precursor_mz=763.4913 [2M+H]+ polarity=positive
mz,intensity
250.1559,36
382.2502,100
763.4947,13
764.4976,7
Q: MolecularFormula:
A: C23H31N3O2
Q: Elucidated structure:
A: CCN(CC)C(=O)c1cccc(NC(=O)CNC(C)c2cc(C)ccc2C)c1
Q: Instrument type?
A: Bruker timsTOF Pro 2
Q: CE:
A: 20 eV
Q: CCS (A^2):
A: 285.7
